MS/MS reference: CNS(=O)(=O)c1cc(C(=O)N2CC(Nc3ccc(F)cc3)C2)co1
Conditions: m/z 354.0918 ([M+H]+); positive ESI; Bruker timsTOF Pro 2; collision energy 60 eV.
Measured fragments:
strong (>30%): 135.049
medium (5-30%): 83.014 95.014 95.030 103.055 124.057 130.066 133.045 148.056 149.064 150.073 188.002
